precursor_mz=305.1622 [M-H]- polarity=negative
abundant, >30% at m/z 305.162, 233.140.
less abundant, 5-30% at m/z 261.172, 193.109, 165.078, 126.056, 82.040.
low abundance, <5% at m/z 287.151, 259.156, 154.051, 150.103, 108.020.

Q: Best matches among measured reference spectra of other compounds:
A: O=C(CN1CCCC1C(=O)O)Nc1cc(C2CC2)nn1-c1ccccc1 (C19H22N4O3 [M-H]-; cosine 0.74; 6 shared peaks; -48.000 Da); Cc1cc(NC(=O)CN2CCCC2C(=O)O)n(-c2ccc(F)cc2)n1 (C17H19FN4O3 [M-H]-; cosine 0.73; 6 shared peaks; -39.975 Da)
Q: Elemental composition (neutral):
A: C15H22N4O3
Q: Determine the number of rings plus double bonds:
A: 7
Q: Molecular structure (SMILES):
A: C(C(=O)Nc1ccnn1C1CCCC1)N1CCCC1C(=O)O
Q: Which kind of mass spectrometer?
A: Bruker timsTOF Pro 2
Q: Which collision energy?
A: stepped 20/40/60 eV
Q: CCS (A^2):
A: 173.7
